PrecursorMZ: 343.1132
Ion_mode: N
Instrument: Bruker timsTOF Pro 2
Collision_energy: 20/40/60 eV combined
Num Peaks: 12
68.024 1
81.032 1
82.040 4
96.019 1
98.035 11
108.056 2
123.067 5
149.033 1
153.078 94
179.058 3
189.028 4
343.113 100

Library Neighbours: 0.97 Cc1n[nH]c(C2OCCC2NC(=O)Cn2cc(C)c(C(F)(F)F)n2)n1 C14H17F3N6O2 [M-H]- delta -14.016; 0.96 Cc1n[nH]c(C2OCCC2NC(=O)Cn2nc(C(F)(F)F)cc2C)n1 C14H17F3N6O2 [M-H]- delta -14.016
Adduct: [M-H]-
Formula: C13H15F3N6O2
Fragments: 189.028 C7H4F3N2O-, 153.078 C6H9N4O-, 123.067 C5H7N4-, 98.035 C3H4N3O-, 82.040 C3H4N3-
Smiles: Cc1cn(CC(=O)NC2CCOC2c2ncn[nH]2)nc1C(F)(F)F
